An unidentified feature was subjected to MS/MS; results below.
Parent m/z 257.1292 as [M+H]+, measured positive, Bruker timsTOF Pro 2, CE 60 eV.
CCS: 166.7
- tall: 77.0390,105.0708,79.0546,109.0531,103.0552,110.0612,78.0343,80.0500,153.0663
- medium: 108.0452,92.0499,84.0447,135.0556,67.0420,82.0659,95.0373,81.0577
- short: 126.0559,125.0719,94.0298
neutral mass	256.1212
precursor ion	C15H17N2O2+
fragments	109.0531 C6H7NO+, 105.0708 C8H9+, 103.0552 C8H7+, 79.0546 C6H7+, 77.0390 C6H5+
diagnostic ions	77.0390 = phenyl
formula	C15H16N2O2
rdbe	9
groups	amide, benzene ring, pyridine
name	1-methyl-N-[(2-methylphenyl)methyl]-2-oxo-1,2-dihydropyridine-4-carboxamide
smiles	Cc1ccccc1CNC(=O)c1ccn(C)c(=O)c1
